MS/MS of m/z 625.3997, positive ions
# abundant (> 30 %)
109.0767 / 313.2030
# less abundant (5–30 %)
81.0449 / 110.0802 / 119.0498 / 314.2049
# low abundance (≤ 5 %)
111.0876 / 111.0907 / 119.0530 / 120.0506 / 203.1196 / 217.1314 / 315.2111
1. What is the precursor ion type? [2M+H]+
2. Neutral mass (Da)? 312.1950
3. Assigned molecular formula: C18H24N4O
4. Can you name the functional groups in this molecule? amide; tertiary amine; benzene ring; piperazine; pyrazole
5. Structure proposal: CCn1nccc1CN1CCN(C(=O)c2ccc(C)cc2)CC1
6. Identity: 1-[(1-ethyl-1H-pyrazol-5-yl)methyl]-4-(4-methylbenzoyl)piperazine
7. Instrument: Bruker timsTOF Pro 2
8. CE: 20/40/60 eV combined
9. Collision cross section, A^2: 268.0
